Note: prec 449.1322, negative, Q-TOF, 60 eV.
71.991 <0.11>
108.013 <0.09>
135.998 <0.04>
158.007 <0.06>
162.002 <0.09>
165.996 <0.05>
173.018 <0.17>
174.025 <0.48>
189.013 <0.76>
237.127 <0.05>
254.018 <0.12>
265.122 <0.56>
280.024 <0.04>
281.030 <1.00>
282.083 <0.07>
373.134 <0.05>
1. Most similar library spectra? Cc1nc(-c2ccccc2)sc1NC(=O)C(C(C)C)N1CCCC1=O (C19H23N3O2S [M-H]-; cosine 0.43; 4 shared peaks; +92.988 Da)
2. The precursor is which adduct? [M-H]-
3. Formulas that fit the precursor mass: C20H26N4O4S2 (-0.2 ppm), C20H21ClF2N6O2 (+2.7 ppm), C19H21F2N6O3P (+3.1 ppm), C18H23N6O6P (-4.9 ppm), C21H22F3N4O2P (-8.4 ppm); 282 CHNOPSFCl formulas within 10 ppm
4. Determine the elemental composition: C20H26N4O4S2
5. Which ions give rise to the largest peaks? 165.996 C7H4NO2S-, 158.007 C9H4NS-, 108.013 C2H6NO2S-
6. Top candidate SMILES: CC(=O)NC1(C(=O)Nc2nc(-c3ccc(S(=O)(=O)N(C)C)cc3)cs2)CCCCC1
